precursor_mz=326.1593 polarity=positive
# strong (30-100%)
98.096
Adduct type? [M+Na]+. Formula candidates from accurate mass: C15H21N5O2 (+1.8 ppm), C10H22ClN9 (+4.7 ppm), C14H25NO6 (+6.2 ppm), C13H20F3N5 (+9.9 ppm); 14 CHNOPSFCl formulas within 10 ppm. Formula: C15H21N5O2. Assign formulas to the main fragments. 98.096 C6H12N+. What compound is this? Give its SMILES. CCC(=O)N1CCCCCC1c1noc(-c2cnn(C)c2)n1. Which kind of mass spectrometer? Bruker timsTOF Pro 2. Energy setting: 40 eV. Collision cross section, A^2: 185.4.
